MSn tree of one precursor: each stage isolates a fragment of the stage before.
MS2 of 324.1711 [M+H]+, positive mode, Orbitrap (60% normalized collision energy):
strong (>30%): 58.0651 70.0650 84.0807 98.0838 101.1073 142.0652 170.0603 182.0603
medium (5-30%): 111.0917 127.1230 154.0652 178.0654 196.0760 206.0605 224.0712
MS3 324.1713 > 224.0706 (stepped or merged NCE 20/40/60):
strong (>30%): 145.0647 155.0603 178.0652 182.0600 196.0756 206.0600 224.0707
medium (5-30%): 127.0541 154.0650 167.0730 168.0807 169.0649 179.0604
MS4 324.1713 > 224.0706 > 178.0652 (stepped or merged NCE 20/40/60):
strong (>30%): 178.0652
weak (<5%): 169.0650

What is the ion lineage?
C19H22N3O2+ -(C5H12N2)-> C14H10NO2+ -(CH2O2)-> C13H8N+
Anyone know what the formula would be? C19H21N3O2. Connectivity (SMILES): CN1CCN(C2CC(=O)N(c3cccc4ccccc34)C2=O)CC1.
